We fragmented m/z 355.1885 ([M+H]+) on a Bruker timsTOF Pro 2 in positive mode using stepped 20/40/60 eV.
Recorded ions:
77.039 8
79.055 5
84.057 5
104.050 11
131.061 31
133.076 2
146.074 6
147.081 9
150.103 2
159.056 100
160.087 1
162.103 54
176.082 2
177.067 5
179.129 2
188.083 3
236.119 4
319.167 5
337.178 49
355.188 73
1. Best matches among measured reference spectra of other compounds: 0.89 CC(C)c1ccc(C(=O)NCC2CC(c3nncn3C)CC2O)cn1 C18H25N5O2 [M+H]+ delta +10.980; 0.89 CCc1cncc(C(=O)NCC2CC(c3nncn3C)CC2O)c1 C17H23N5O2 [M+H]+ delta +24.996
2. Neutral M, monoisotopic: 354.1804
3. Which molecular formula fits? C18H22N6O2
4. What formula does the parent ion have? C18H23N6O2+
5. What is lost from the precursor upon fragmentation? H2O (water) to 337.178
6. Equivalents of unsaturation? 11
7. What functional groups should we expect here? amide; alcohol; pyridine; imidazole
8. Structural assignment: Cc1ccn2cc(C(=O)NCC3CC(c4nncn4C)CC3O)nc2c1
